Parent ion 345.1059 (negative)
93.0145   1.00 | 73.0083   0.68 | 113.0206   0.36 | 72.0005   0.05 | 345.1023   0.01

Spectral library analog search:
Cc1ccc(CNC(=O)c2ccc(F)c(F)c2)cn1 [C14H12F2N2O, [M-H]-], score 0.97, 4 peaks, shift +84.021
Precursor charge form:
[M-H]-
Molecule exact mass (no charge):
346.1129
What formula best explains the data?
C18H16F2N2O3
From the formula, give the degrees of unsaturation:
11
What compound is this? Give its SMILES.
COc1ccc(NC(=O)c2c(F)cccc2F)cc1N1CCCC1=O
So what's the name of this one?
2,6-difluoro-N-[4-methoxy-3-(2-oxopyrrolidin-1-yl)phenyl]benzamide
Instrument:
Orbitrap ID-X, MSn scans merged into one pseudo-MS2
Which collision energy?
NCE 20/30/40/60 merged
